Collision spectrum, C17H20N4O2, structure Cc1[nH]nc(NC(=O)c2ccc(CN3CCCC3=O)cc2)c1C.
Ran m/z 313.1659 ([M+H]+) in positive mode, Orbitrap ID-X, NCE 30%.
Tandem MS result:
mass=98.060;height=0.06 C5H8NO+
mass=137.040;height=0.05
mass=188.071;height=0.09 C11H10NO2+
mass=202.087;height=0.56 C12H12NO2+
mass=210.103;height=0.08 C13H12N3+
mass=228.114;height=0.16 C13H14N3O+
mass=295.156;height=1.00 C17H19N4O+
mass=313.167;height=0.24 C17H21N4O2+
